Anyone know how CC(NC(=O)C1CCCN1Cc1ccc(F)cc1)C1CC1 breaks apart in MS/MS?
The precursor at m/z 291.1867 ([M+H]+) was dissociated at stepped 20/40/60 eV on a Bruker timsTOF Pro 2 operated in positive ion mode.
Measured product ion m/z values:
- 83.0305,7
- 109.0457,100
- 178.1040,73
- 223.1250,3
- 291.1874,32
